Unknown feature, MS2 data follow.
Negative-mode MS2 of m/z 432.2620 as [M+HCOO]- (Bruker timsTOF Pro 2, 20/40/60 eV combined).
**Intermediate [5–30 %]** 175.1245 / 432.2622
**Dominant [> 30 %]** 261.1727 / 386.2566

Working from [M+HCOO]-: M = 432.2620 - 44.9982 = 387.2638 Da.
The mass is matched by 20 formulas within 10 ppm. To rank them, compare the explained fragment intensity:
C21H33N5O2 +1.0 ppm, 100%
C19H32F3N5 +7.3 ppm, 100%
C16H31F2N9 -8.4 ppm, 100%
C26H33N3 -9.4 ppm, 100%
Fragment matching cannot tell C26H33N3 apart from C21H33N5O2; the correct formula is C21H33N5O2 (+1.0 ppm, RDBE 8).
Formulas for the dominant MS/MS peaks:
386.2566 C21H32N5O2-, loss of formic acid from the adduct (CH2O2)
261.1727 C14H21N4O-, loss of C8H13NO3
175.1245 C11H15N2-, loss of C11H19N3O4
Substructures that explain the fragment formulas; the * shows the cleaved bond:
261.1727 *NCCNC(=O)c1ccnc(N2CCCC(C)C2)c1
175.1245 *c1ccnc(N2CCCC(C)C2)c1
Conclusion: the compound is CC1CCCN(c2cc(C(=O)NCCNC(=O)NC3CCCCC3)ccn2)C1, formula C21H33N5O2.
